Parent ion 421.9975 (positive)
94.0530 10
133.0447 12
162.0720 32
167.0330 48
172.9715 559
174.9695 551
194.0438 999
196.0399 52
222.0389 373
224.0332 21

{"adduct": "[M+H]+", "formula": "C17H13BrFN3O2S", "name": "N-(3-bromopyridin-4-yl)-2-[4-(4-fluorophenyl)-5-methyl-2-oxo-2,3-dihydro-1,3-thiazol-3-yl]acetamide", "smiles": "Cc1sc(=O)n(CC(=O)Nc2ccncc2Br)c1-c1ccc(F)cc1", "instrument": "Bruker timsTOF Pro 2", "collision_energy": "40 eV", "ccs": "189.5"}
